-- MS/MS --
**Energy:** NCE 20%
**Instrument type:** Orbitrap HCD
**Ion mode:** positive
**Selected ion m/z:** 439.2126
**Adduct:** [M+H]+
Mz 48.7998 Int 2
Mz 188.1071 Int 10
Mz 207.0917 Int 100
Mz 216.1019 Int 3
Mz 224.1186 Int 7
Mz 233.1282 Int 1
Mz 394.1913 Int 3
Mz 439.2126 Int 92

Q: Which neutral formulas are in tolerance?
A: C27H26N4O2 (-0.6 ppm), C12H27F5N10S (-1.8 ppm), C15H29F2N8O3P (-3.4 ppm), C18H34N2O8S (+4.0 ppm), C12H33ClFN8O4P (+4.2 ppm); 72 CHNOPSFCl formulas within 5 ppm
Q: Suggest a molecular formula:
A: C27H26N4O2
Q: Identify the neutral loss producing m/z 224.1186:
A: C13H13NO2
Q: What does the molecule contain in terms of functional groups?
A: amide, methoxy, benzene ring, indole, imidazole
Q: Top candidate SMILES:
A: COCCn1cc(CC(=O)NC(c2ccccc2)c2nc3ccccc3[nH]2)c2ccccc21
Q: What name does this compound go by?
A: N-[1H-benzimidazol-2-yl(phenyl)methyl]-2-[1-(2-methoxyethyl)-1H-indol-3-yl]acetamide
